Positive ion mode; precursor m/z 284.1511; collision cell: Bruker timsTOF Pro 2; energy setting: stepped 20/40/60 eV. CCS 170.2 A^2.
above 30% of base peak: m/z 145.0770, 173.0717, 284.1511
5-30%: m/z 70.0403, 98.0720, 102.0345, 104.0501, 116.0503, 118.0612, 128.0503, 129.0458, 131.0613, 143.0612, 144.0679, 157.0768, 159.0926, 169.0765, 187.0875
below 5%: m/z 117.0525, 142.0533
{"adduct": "[M+H]+", "formula": "C15H17N5O", "smiles": "CCn1cnnc1C1CN(c2ccc(C#N)cc2)CCO1"}
